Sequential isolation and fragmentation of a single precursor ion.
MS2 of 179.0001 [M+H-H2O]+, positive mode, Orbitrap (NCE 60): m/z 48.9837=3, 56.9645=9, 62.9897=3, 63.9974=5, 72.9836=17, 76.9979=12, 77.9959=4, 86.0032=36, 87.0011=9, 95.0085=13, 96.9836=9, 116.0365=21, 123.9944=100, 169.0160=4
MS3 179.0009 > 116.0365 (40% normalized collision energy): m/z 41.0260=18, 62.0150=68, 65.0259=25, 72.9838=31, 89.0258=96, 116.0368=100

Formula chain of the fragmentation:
C8H4ClN2O+ -(CClO)-> C7H4N2+
- Write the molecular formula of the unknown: C8H5ClN2O2
- Structure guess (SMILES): O=C(O)c1ncn2cc(Cl)ccc12
